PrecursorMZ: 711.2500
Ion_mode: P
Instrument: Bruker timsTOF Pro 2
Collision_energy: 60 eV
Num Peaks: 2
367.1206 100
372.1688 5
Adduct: [2M+Na]+
Neutral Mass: 344.1307
Formula: C17H20N4O2S
